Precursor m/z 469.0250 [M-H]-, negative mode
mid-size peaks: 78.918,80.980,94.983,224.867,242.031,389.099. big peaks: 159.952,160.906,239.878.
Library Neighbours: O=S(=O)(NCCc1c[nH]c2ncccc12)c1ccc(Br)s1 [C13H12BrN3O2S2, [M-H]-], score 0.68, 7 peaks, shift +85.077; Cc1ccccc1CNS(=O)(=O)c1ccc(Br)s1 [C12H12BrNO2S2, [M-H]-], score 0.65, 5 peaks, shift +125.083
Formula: C19H23BrN2O3S2
Name: 1-[(5-BROMOTHIOPHEN-2-YL)SULFONYL]-4-METHYL-N-[(2-METHYLPHENYL)METHYL]PIPERIDINE-4-CARBOXAMIDE
Smiles: Cc1ccccc1CNC(=O)C1(C)CCN(S(=O)(=O)c2ccc(Br)s2)CC1
Instrument: Orbitrap ID-X
Collision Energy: NCE 45
